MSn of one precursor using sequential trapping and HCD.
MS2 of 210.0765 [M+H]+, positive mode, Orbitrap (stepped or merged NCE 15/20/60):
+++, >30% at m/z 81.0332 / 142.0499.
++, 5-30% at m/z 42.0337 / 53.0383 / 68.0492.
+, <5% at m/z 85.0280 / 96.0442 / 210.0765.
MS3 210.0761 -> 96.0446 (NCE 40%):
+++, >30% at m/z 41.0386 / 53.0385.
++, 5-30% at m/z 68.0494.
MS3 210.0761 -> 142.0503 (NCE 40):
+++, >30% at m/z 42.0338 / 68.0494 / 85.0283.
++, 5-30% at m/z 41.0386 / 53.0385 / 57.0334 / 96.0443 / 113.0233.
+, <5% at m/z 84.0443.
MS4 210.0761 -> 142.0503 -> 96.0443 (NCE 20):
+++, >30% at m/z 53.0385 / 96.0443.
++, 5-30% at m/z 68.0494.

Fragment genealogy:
C10H12NO4+ -(C5H6O3)-> C5H6NO+
C10H12NO4+ -(C4H4O)-> C6H8NO3+ -(CH2O2)-> C5H6NO+
Empirical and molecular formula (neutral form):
C10H11NO4
Compound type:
Organoheterocyclic compounds / Pyrrolidines
Enter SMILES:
O=C(O)C1CC(=O)N(Cc2ccco2)C1
